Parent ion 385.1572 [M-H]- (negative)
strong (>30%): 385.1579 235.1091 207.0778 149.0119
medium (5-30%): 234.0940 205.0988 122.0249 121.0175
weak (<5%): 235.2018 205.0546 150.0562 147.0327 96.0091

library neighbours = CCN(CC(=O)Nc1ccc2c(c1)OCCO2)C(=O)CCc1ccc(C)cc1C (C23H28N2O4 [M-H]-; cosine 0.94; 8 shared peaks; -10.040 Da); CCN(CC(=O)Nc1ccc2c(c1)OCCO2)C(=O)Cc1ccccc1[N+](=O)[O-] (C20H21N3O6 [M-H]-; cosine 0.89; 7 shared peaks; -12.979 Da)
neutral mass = 386.1642
formula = C21H23FN2O4
smiles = CCN(CC(=O)Nc1ccc2c(c1)OCCO2)C(=O)CCc1ccc(F)cc1
name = N-{[(2,3-dihydro-1,4-benzodioxin-6-yl)carbamoyl]methyl}-N-ethyl-3-(4-fluorophenyl)propanamide
instrument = Bruker timsTOF Pro 2
collision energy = stepped 20/40/60 eV
ccs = 195.7
